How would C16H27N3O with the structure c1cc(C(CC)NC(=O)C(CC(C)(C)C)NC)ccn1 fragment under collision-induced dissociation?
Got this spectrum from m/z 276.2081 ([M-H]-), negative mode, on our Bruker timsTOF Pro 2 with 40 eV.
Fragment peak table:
<pre>
78.035(93%);
105.046(47%);
117.046(3%);
133.039(67%);
216.128(4%);
217.135(4%);
247.170(100%);
276.206(4%)
</pre>
